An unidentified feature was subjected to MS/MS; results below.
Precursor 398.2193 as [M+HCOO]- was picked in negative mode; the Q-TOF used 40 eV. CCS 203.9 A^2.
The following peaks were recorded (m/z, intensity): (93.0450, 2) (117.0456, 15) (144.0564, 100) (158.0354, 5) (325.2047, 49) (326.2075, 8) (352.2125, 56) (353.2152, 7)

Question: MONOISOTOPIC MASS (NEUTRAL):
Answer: 353.2216
Question: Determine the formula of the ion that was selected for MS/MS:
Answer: C21H28N5O3-
Question: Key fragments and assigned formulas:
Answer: 352.2125 C20H26N5O-; 325.2047 C19H25N4O-; 144.0564 C8H6N3-
Question: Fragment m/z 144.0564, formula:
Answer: C8H6N3-
Question: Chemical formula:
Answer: C20H27N5O
Question: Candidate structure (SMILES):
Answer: CN1CCC2(CCC(NC(=O)c3cnn(-c4cccnc4)c3)CC2)CC1
